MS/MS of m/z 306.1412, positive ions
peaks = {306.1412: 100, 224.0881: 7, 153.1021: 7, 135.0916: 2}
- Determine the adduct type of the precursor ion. [M+H]+
- Possible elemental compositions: C16H17F2N3O (-0.1 ppm), C18H21ClFN (-2.4 ppm), C13H18F3N3O2 (-3.9 ppm), C9H14F3N9 (+4.9 ppm); 13 CHNOPSFCl formulas within 5 ppm
- Formula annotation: C16H17F2N3O
- Notes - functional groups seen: amide; benzene ring; pyrazole; aryl fluoride
- Common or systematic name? 2-(2,4-difluorophenyl)-1-{3-[(4-methyl-1H-pyrazol-1-yl)methyl]azetidin-1-yl}ethan-1-one
- Compound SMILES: Cc1cnn(CC2CN(C(=O)Cc3ccc(F)cc3F)C2)c1
- Instrument: Orbitrap ID-X
- Collision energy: NCE 20
